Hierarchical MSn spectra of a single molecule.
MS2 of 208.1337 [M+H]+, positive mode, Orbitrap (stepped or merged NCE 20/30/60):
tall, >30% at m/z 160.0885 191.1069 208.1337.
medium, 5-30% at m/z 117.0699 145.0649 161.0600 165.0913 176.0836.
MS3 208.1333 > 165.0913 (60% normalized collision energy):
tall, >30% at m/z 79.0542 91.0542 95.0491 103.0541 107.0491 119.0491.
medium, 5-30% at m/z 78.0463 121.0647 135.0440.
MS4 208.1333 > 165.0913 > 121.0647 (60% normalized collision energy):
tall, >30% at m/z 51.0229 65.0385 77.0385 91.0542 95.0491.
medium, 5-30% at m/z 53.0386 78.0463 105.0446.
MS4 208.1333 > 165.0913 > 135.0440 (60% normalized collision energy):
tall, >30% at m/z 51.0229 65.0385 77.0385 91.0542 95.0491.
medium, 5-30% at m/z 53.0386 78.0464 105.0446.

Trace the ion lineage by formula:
C12H18NO2+ -(C2H5N)-> C10H13O2+ -(C2H4O)-> C8H9O+
C12H18NO2+ -(C2H5N)-> C10H13O2+ -(C2H6)-> C8H7O2+
What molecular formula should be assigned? C12H17NO2. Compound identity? Salsolidine. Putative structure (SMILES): COc1cc2c(cc1OC)C(C)NCC2.
